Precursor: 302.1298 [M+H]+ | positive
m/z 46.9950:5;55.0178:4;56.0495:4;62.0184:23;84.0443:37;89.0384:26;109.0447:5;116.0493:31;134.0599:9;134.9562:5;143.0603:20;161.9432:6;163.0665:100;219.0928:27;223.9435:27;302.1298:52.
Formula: C16H16FN3O2
Smiles: c1(NC(=O)C(C)C2CCC(=O)N2)cnc2c(F)cccc2c1
Instrument: Orbitrap ID-X, MSn scans merged into one pseudo-MS2
Collision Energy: merged NCE 20/30/40/60
